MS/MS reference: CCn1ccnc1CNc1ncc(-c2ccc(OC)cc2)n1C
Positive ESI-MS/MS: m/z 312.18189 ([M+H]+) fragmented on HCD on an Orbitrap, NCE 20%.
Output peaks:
n|m/z|RA
1|97.07598|32
2|101.10729|13
3|109.07599|28
4|163.05358|6
5|216.11326|77
6|253.13351|6
7|312.18187|100
